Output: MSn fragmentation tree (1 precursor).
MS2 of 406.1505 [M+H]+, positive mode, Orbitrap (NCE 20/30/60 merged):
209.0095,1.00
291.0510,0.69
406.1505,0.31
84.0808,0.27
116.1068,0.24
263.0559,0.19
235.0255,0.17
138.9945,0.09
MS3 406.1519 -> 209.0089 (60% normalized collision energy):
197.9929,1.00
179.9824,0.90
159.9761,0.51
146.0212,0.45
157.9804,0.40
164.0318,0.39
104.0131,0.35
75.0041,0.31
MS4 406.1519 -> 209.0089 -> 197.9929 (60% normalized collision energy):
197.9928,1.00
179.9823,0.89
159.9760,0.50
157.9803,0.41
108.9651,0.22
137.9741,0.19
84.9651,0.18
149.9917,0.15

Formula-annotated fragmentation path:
C18H24ClF3N3O2+ -(C11H19NO2)-> C7H5ClF3N2+
formula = C18H23ClF3N3O2
smiles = COC1CCCN(C(=O)C2CCN(c3ncc(C(F)(F)F)cc3Cl)CC2)C1
